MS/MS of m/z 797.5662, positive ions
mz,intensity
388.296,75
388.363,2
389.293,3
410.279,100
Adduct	[2M+Na]+
Formula	C23H37N3O2
Precursor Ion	C46H74N6NaO4+
Fragments	410.279 C23H37N3NaO2+
Instrument	Bruker timsTOF Pro 2
Collision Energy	40 eV
Ccs	284.6
